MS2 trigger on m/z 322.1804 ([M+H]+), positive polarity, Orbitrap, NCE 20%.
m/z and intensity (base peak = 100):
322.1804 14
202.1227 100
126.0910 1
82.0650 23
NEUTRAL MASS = 321.1729
PRECURSOR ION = C21H24NO2+
FORMULA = C21H23NO2
RDBE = 11
CLASS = Organooxygen compounds
GROUPS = ketone, secondary amine, benzene ring, piperidine
SMILES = O=C(CC1CCCC(CC(=O)c2ccccc2)N1)c1ccccc1
NAME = 2-(6-phenacylpiperidin-2-yl)-1-phenylethanone
